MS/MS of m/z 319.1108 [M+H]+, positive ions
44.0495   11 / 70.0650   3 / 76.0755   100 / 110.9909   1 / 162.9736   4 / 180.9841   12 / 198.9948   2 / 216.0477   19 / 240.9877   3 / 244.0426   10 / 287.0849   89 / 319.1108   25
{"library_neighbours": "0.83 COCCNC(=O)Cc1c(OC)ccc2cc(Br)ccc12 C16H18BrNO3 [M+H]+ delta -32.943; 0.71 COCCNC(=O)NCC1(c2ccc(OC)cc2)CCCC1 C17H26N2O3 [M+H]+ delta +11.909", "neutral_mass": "318.1038", "formula": "C16H18N2O3S", "groups": "amide; methoxy; benzene ring; thiophene", "smiles": "COCCNC(=O)Cc1ccc(NC(=O)c2ccsc2)cc1", "instrument": "Orbitrap ID-X", "collision_energy": "NCE 20%"}
